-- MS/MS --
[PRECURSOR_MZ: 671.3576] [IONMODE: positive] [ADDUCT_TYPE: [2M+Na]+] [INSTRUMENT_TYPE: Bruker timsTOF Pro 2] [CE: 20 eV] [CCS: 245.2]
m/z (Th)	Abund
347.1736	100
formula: C20H24N2O2
fragments: 347.1736 C20H24N2NaO2+
rdbe: 10
